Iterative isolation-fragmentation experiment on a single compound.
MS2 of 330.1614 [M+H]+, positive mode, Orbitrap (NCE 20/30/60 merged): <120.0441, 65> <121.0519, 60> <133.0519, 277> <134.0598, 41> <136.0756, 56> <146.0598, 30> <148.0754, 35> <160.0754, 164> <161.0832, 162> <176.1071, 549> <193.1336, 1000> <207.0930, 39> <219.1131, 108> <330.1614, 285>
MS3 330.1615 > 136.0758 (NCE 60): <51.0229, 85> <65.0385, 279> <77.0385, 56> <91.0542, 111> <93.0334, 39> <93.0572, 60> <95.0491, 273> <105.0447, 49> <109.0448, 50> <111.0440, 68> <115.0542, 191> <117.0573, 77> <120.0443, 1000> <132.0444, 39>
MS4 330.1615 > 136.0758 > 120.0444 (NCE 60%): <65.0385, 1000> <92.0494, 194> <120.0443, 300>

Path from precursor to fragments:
C18H21FN3O2+ -(C10H11FN2O)-> C8H10NO+ -(CH4)-> C7H6NO+
1. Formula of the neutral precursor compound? C18H20FN3O2
2. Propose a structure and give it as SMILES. COc1ccccc1N1CCC(NC(=O)Nc2cccc(F)c2)C1
